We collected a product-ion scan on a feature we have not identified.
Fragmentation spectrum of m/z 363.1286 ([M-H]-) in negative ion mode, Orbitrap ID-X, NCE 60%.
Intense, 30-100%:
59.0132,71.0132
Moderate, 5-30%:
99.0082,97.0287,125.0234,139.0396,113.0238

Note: [M-H]- assumed; M = 363.1286 + 1.0073 = 364.1359 Da.
Mass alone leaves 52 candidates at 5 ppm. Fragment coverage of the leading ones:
C14H19F3N4O4 +0.1 ppm, 100%
C12H16N10O4 +0.8 ppm, 100%
C15H24O10 -2.9 ppm, 100%
C19H24O5S +3.9 ppm, 100%
Rather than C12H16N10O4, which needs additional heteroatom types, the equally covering C15H24O10 is selected (-2.9 ppm, RDBE 4).
Given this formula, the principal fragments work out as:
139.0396 C7H7O3-, loss of C8H16O7
125.0234 C6H5O3-, loss of C9H18O7
113.0238 C5H5O3-, loss of C10H18O7; hexuronic-acid or hexose ring fragment
99.0082 C4H3O3-, loss of C11H20O7
97.0287 C5H5O2-, loss of C10H18O8
71.0132 C3H3O2-, loss of C12H20O8
59.0132 C2H3O2-, loss of C13H20O8; acetate or sugar cross-ring ion
The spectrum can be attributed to Harpagide, C15H24O10, C1=COC(OC2OC(CO)C(O)C(O)C2O)C2C(C)(O)CC(O)C12O.
Natural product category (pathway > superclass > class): Terpenoids > Monoterpenoids > Iridoids monoterpenoids
